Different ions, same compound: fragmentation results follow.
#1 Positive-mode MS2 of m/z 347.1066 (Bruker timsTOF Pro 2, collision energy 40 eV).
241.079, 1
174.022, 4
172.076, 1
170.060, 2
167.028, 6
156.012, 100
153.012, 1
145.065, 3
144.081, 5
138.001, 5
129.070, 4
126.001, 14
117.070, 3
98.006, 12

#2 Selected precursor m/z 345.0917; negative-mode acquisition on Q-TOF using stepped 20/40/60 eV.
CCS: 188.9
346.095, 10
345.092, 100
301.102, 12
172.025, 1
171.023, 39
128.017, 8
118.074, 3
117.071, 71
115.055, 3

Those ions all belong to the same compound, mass 346.0993 from 347.1066 as [M+H]+; 346.0990 from 345.0917 as [M-H]-.
Question: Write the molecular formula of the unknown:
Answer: C17H18N2O4S
Question: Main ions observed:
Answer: from the [M-H]- precursor, 301.102 C16H17N2O2S-, 171.023 C6H7N2O2S-, 128.017 C5H6NOS-, 117.071 C9H9-, 115.055 C9H7-
Question: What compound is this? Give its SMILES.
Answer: c1cccc(C2CN(C(=O)c3csc(COC)n3)CC2C(=O)O)c1
